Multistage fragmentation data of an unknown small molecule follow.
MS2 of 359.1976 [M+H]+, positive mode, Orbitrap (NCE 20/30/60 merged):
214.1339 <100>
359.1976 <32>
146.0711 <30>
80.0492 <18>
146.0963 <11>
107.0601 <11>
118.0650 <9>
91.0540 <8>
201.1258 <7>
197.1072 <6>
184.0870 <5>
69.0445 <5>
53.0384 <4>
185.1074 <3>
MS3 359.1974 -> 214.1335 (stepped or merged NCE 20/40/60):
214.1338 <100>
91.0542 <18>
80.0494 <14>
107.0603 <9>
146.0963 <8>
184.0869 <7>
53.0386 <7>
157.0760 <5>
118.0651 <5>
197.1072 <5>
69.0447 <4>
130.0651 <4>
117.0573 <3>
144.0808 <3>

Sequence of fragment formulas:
C21H23N6+ -(C8H7N3)-> C13H16N3+
Formula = C21H22N6
Smiles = CCc1c(NCc2ncnn2-c2ccccc2)cnn1-c1ccccc1C
